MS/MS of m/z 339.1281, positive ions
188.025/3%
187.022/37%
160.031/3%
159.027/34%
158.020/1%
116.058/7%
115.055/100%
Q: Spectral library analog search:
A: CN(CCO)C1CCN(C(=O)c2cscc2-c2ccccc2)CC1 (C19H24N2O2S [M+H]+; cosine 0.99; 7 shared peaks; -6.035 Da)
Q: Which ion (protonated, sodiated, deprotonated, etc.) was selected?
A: [M+H]+
Q: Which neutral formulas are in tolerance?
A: C19H24Cl2O (+1.2 ppm), C10H20ClFN8S (+1.2 ppm), C18H18N4OS (+2.0 ppm); 69 CHNOPSFCl formulas within 10 ppm
Q: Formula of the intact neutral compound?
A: C18H18N4OS
Q: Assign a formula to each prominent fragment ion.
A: 187.022 C11H7OS+, 159.027 C10H7S+
Q: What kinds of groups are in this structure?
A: amide; benzene ring; piperidine; thiophene
Q: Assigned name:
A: 1-(3-phenylthiophene-2-carbonyl)-4-(1H-1,2,4-triazol-1-yl)piperidine
Q: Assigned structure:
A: O=C(c1sccc1-c1ccccc1)N1CCC(n2cncn2)CC1
Q: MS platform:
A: Bruker timsTOF Pro 2
Q: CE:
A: 60 eV
Q: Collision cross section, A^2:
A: 169.7
